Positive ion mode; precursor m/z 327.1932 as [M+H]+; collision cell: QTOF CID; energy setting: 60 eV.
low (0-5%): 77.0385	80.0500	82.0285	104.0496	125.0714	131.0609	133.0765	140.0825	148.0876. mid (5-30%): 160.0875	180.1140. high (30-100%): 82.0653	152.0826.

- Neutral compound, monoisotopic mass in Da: 326.1855
- What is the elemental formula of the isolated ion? C17H23N6O+
- Empirical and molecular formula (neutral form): C17H22N6O
- Rings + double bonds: 10
- What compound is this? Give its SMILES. Cc1cc(C)c(C#N)c(NCCCn2nc3n(c2=O)CCCC3)n1
